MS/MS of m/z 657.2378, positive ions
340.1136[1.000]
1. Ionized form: [2M+Na]+
2. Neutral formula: C15H18F3NO3
3. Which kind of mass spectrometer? Bruker timsTOF Pro 2
4. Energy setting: stepped 20/40/60 eV
5. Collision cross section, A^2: 246.5
